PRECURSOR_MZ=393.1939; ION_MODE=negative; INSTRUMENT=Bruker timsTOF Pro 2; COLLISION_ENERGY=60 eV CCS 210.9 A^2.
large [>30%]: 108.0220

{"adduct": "[M-H]-", "candidate_formulas": "C22H26N4O3 (+1.7 ppm), C12H24F2N10O3 (+2.8 ppm), C17H32FN2O5P (-5.4 ppm); 72 CHNOPSFCl formulas within 10 ppm", "formula": "C22H26N4O3", "smiles": "COc1ccc(OCCNC(=O)c2cc(C3CC3)nc3c2cnn3C(C)C)cc1", "name": "6-cyclopropyl-N-[2-(4-methoxyphenoxy)ethyl]-1-(propan-2-yl)-1H-pyrazolo[3,4-b]pyridine-4-carboxamide"}
